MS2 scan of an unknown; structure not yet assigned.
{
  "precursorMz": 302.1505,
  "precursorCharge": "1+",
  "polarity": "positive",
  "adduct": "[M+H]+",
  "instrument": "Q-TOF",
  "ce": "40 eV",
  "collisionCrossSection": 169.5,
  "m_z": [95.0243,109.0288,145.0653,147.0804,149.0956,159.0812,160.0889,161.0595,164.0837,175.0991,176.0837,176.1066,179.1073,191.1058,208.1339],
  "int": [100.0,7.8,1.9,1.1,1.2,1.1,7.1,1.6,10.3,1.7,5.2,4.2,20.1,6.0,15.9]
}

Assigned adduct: [M+H]+. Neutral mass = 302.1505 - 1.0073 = 301.1432 Da.
Formula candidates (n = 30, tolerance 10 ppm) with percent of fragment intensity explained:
C9H19N9OS -0.3 ppm, 100%
C16H19N3O3 +1.9 ppm, 100%
C10H20N7O2P +5.4 ppm, 100%
Equal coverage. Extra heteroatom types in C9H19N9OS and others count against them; C16H19N3O3 stands (+1.9 ppm, RDBE 9).
Breaking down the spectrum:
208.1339 C12H18NO2+, loss of C4H2N2O
191.1058 C12H15O2+, loss of C4H5N3O
179.1073 C11H15O2+, loss of C5H5N3O
176.1066 C11H14NO+, loss of C5H6N2O2
164.0837 C8H10N3O+, loss of C8H10O2
95.0243 C4H3N2O+, loss of C12H17NO2
Matched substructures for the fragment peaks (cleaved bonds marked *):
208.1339 *N1CCc2cc(OC)c(OC)cc2CC1
191.1058 *CCc1cc(OC)c(OC)cc1CC*
164.0837 *CCN(CC*)C(=O)c1cc[nH]n1
95.0243 *C(=O)c1cc[nH]n1
Solution: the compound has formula C16H19N3O3 and SMILES COc1cc2c(cc1OC)CCN(C(=O)c1cc[nH]n1)CC2.
